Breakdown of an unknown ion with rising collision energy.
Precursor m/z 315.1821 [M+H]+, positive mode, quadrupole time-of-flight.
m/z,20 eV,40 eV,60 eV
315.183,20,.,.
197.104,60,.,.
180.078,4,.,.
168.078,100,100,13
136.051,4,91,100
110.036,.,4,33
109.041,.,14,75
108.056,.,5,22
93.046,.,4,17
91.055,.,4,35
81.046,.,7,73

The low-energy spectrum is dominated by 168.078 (C7H10N3O2+), the high-energy spectrum by 136.051 (C6H6N3O+).
Assigned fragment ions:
197.104 C8H13N4O2+, 168.078 C7H10N3O2+, 136.051 C6H6N3O+, 110.036 C4H4N3O+, 109.041 C5H5N2O+, 108.056 C5H6N3+, 93.046 C5H5N2+, 91.055 C7H7+
Formula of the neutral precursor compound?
C17H22N4O2
SMILES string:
COCCn1cc(NC(=O)N2CC(C)C2c2ccccc2)cn1
What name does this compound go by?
N-[1-(2-methoxyethyl)-1H-pyrazol-4-yl]-3-methyl-2-phenylazetidine-1-carboxamide
